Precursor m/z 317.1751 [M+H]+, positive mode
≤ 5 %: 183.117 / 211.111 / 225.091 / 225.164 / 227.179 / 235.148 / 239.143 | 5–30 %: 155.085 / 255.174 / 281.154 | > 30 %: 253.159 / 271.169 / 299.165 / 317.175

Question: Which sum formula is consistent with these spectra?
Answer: C19H24O4
Question: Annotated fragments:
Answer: 299.165 C19H23O3+, 281.154 C19H21O2+, 271.169 C18H23O2+, 255.174 C18H23O+, 253.159 C18H21O+, 225.164 C17H21+, 225.091 C15H13O2+, 155.085 C12H11+
Question: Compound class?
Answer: Dicarboxylic acids and derivatives
Question: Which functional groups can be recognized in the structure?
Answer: lactone; alcohol
Question: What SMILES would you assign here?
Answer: C=CC1(C)C=C2C(=O)OC(=O)C3=C(CCCC3(C)C)C2(O)CC1
Question: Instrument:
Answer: Orbitrap ID-X
Question: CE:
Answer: NCE 20%
